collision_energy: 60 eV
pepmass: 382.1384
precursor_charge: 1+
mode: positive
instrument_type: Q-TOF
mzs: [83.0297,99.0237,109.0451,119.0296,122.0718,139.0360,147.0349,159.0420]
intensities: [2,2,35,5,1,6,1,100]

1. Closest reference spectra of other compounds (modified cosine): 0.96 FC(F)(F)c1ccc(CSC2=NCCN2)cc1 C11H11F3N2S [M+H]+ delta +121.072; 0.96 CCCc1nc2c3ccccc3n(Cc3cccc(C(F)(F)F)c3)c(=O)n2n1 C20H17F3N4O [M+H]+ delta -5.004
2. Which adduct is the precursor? [M+H]+
3. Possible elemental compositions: C10H17F2N9O5 (-2.5 ppm), C18H18F3N3O3 (+2.9 ppm), C21H23N3S2 (-5.8 ppm); 115 CHNOPSFCl formulas within 10 ppm
4. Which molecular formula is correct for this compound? C18H18F3N3O3
5. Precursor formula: C18H19F3N3O3+
6. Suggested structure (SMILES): n1(Cc2cccc(C(F)(F)F)c2)nc2c(cc1=O)CN(C(=O)OCC)CC2
